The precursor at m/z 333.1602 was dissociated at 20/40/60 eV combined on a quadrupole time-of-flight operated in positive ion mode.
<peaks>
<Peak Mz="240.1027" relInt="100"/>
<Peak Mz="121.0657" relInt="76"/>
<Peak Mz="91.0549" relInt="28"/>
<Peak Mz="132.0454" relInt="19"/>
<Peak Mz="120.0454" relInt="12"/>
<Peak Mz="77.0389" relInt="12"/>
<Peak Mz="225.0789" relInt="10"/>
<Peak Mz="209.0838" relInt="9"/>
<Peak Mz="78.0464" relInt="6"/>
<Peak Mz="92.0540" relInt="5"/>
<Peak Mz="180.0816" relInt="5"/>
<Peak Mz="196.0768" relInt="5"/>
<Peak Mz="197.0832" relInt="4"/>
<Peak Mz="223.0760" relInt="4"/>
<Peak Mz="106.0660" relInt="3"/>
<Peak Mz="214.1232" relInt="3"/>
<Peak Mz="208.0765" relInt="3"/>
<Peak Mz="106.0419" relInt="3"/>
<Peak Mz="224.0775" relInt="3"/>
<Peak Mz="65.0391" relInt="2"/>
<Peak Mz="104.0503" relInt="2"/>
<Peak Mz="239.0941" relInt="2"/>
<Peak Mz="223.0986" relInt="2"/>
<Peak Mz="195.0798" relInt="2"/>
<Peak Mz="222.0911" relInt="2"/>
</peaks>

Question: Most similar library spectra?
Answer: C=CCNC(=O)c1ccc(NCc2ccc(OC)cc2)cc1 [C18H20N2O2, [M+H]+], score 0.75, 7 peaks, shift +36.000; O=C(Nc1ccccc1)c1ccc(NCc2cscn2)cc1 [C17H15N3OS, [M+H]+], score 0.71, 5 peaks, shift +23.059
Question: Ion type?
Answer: [M+H]+
Question: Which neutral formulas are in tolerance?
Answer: C21H20N2O2 (+1.3 ppm), C8H22F2N8O2S (-7.6 ppm), C18H24N2O2S (-8.8 ppm); 51 CHNOPSFCl formulas within 10 ppm
Question: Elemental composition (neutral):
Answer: C21H20N2O2
Question: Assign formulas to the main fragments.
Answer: 240.1027 C15H14NO2+, 225.0789 C14H11NO2+, 209.0838 C14H11NO+, 132.0454 C8H6NO+, 121.0657 C8H9O+, 120.0454 C7H6NO+, 91.0549 C7H7+, 77.0389 C6H5+
Question: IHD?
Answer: 13
Question: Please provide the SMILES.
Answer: COc1cccc(CNc2ccccc2C(=O)Nc2ccccc2)c1
